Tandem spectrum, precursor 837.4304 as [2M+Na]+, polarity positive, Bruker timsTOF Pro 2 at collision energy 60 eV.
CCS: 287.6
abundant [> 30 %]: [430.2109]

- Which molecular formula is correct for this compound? C24H29N3O3
- Note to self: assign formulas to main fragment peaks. 430.2109 C24H29N3NaO3+
- Compute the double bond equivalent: 12
